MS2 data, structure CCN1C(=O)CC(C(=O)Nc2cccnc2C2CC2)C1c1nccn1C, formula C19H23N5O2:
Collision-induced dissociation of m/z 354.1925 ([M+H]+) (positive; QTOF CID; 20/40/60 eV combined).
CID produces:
mz,intensity
83.0613,20
112.0763,20
119.0608,11
121.0770,21
133.0759,12
135.0925,11
138.0553,14
138.1033,30
149.0716,17
161.0714,36
194.1296,12
217.0989,12
220.1091,22
272.1400,29
309.1366,28
354.1936,100
